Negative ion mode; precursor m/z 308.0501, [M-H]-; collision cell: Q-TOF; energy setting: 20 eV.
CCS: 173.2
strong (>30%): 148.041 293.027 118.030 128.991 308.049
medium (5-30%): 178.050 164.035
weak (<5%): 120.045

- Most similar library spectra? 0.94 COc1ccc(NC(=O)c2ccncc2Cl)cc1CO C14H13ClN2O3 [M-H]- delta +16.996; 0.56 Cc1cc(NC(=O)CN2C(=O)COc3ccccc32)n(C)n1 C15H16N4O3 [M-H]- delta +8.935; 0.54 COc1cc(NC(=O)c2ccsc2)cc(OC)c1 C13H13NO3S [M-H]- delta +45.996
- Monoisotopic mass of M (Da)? 309.0568
- Possible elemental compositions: C15H13ClFNO3 (+1.9 ppm), C11H11F4N3OS (+4.8 ppm), C9H15ClF3NO5 (-5.5 ppm), C18H12ClNO2 (+5.6 ppm); 67 CHNOPSFCl formulas within 10 ppm
- Composition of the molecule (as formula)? C15H13ClFNO3
- Which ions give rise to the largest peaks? 293.027 C14H9ClFNO3-; 178.050 C9H8NO3-; 164.035 C8H6NO3-; 148.041 C8H6NO2-; 128.991 C6H3ClF-; 120.045 C7H6NO-; 118.030 C7H4NO-
- Name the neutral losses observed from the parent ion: CH3 (a methyl radical) to 293.027
- Report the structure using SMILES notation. COc1ccc(NC(=O)c2cccc(Cl)c2F)cc1CO
